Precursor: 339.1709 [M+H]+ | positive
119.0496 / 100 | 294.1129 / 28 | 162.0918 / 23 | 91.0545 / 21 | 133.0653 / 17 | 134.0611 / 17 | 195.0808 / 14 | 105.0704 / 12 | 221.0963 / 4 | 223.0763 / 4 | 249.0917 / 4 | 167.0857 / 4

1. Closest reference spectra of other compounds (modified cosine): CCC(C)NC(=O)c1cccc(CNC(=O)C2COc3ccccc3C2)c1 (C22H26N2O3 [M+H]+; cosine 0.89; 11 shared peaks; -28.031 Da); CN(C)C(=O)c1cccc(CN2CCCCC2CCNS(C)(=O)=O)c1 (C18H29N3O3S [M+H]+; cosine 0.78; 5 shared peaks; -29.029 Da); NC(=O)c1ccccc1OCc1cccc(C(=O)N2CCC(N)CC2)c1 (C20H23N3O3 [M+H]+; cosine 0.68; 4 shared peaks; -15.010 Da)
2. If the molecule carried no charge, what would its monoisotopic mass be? 338.1630
3. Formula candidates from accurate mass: C20H22N2O3 (+1.7 ppm), C12H26N4O5S (+3.6 ppm), C15H31ClN2S2 (+5.6 ppm); 44 CHNOPSFCl formulas within 10 ppm
4. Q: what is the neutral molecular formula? C20H22N2O3
5. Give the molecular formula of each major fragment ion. 294.1129 C18H16NO3+; 221.0963 C16H13O+; 162.0918 C10H12NO+; 134.0611 C8H8NO+; 133.0653 C9H9O+; 119.0496 C8H7O+; 105.0704 C8H9+; 91.0545 C7H7+
6. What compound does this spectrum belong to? N-{[3-(ethylcarbamoyl)phenyl]methyl}-3,4-dihydro-2H-1-benzopyran-3-carboxamide
7. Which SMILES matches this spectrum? CCNC(=O)c1cccc(CNC(=O)C2COc3ccccc3C2)c1
8. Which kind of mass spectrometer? Bruker timsTOF Pro 2
9. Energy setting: 40 eV
10. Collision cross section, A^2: 176.7
